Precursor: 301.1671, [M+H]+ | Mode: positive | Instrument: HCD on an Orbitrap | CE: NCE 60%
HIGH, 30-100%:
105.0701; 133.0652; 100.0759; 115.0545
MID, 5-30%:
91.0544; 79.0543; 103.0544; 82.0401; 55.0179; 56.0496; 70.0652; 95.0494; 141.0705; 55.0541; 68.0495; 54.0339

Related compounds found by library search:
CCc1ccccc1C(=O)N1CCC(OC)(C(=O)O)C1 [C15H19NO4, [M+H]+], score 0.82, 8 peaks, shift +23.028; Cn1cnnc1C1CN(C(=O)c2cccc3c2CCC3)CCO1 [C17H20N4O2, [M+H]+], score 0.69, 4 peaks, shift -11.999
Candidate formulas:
C11H23F3N4S (+0.9 ppm), C9H20N10S (+1.7 ppm), C15H25ClN2O2 (-2.1 ppm), C16H20N4O2 (+4.0 ppm); 11 CHNOPSFCl formulas within 5 ppm
Which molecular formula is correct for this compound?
C16H20N4O2
Which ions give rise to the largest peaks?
133.0652 C9H9O+; 105.0701 C8H9+; 100.0759 C5H10NO+
Translate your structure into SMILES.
OC1c2ccccc2CC1n1cc(CN2CCOCC2)nn1
